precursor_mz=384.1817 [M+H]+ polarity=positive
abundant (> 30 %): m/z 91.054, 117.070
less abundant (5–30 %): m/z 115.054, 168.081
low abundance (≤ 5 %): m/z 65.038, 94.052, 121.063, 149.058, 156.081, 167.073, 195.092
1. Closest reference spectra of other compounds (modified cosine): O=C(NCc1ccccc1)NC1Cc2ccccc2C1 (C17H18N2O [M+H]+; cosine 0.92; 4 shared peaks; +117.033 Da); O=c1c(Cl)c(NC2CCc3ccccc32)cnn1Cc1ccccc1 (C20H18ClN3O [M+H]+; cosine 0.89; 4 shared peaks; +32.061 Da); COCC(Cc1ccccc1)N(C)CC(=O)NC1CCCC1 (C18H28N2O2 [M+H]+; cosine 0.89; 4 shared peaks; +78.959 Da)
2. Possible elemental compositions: C23H21N5O (-0.5 ppm), C14H27ClFN5O4 (+2.3 ppm), C10H25F4N7O2S (+4.6 ppm); 32 CHNOPSFCl formulas within 5 ppm
3. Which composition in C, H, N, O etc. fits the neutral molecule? C23H21N5O
4. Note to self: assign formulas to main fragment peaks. 117.070 C9H9+, 115.054 C9H7+, 91.054 C7H7+
5. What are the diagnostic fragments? 91.054 = benzyl/tropylium
6. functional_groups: amide, benzene ring
7. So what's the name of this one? 1-benzyl-N-(2,3-dihydro-1H-inden-1-yl)-5-(1H-pyrrol-1-yl)-1H-1,2,3-triazole-4-carboxamide
8. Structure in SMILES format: O=C(NC1CCc2ccccc21)c1nnn(Cc2ccccc2)c1-n1cccc1
9. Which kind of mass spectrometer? Orbitrap ID-X
10. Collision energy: NCE 60%
